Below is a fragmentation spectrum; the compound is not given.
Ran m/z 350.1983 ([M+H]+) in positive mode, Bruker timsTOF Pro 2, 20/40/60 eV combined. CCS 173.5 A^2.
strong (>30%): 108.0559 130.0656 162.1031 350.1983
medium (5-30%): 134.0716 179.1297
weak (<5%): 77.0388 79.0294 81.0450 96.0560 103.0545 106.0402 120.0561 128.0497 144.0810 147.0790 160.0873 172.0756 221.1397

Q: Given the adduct [M+H]+, what is the neutral mass? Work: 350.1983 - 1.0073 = 349.1910 Da.
Filtering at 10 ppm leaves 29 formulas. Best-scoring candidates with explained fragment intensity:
C17H24FN5O2 -1.1 ppm, 100%
C20H23N5O +2.2 ppm, 100%
C18H28N3O2P -2.5 ppm, 100%
Rather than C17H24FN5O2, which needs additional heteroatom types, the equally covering C20H23N5O is selected (+2.2 ppm, RDBE 12).
Product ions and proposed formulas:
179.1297 C9H15N4+, loss of C11H9NO
162.1031 C9H12N3+, loss of C11H12N2O
134.0716 C7H8N3+, loss of C13H16N2O
130.0656 C9H8N+, loss of C11H16N4O; indolylmethyl (quinolinium)
108.0559 C5H6N3+, loss of C15H18N2O
79.0294 C4H3N2+, loss of C16H21N3O
Portions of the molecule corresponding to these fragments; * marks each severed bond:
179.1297 *NC1CCN(c2ncccn2)CC1
162.1031 *C1CCN(c2ncccn2)CC1
130.0656 *Cc1c[nH]c2ccccc12
79.0294 *c1ncccn1
The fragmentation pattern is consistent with O=C(CCc1c[nH]c2ccccc12)NC1CCN(c2ncccn2)CC1, formula C20H23N5O.
